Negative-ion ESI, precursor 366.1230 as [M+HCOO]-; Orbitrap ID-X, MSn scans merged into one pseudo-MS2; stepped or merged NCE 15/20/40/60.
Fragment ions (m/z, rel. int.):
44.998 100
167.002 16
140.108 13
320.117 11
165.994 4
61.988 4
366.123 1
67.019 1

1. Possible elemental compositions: C11H17F2N5O4 (-0.2 ppm), C9H19F4N5OS (+0.5 ppm), C16H20ClN3O2 (+1.2 ppm), C11H21Cl2N7 (+3.9 ppm), C15H25Cl2NO2 (-4.5 ppm); 22 CHNOPSFCl formulas within 5 ppm
2. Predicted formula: C16H20ClN3O2
3. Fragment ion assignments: 320.117 C16H19ClN3O2-, 167.002 C7H4ClN2O-, 165.994 C7H3ClN2O-, 140.108 C8H14NO-
4. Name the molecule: N-tert-butyl-1-(6-chloro-1,3-benzoxazol-2-yl)pyrrolidine-3-carboxamide
5. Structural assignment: CC(C)(C)NC(=O)C1CCN(c2nc3ccc(Cl)cc3o2)C1
